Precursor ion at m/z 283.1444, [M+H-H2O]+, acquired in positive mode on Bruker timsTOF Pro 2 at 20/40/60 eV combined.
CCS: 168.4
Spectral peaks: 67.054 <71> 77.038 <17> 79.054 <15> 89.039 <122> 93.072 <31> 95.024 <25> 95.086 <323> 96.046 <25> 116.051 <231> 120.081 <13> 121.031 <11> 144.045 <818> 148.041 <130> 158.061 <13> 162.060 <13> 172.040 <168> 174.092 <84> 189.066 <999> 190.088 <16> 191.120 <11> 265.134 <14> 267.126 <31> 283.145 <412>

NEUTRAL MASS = 300.1474
PRECURSOR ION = C17H19N2O2+
FRAGMENTS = 267.126 C17H17NO2+, 189.066 C10H9N2O2+, 172.040 C10H6NO2+, 144.045 C9H6NO+, 116.051 C8H6N+, 95.086 C7H11+, 93.072 C7H9+, 67.054 C5H7+
FORMULA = C17H20N2O3
RDBE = 9
GROUPS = amide; alcohol; benzene ring; pyridine
SMILES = O=C(NCC1(O)CCCCC1)c1cc(=O)c2ccccc2[nH]1
